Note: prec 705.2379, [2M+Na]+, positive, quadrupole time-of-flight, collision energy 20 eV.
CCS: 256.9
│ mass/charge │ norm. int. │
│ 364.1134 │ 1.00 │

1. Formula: C17H18F3NO3
